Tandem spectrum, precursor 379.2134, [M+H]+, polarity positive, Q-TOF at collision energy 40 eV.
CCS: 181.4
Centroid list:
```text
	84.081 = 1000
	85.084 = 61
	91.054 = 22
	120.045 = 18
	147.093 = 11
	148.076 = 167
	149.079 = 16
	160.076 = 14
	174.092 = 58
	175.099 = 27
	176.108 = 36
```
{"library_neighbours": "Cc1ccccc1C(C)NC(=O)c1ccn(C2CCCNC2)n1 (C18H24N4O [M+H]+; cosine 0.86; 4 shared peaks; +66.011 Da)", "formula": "C22H26N4O2", "fragments": "176.108 C11H14NO+; 174.092 C11H12NO+; 148.076 C9H10NO+; 84.081 C5H10N+", "diagnostic_ions": "91.054 = benzyl/tropylium", "smiles": "CCN1CC(CN(C)Cc2nc(Cc3ccccc3)no2)Oc2ccccc21"}
